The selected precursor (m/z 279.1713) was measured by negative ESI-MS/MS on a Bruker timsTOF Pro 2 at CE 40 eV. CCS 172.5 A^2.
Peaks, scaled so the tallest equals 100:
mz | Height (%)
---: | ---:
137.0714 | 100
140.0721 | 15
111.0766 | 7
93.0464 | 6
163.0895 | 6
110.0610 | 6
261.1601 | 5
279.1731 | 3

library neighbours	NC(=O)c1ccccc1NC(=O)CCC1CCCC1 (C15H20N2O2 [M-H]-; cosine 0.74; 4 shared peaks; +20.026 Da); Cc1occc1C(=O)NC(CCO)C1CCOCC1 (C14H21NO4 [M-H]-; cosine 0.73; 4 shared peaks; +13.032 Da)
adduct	[M-H]-
formula	C15H24N2O3
smiles	c1(C(=O)NC(CCO)C2CCOCC2)ccc(C)n1C
name	N-[3-hydroxy-1-(oxan-4-yl)propyl]-1,5-dimethyl-1H-pyrrole-2-carboxamide
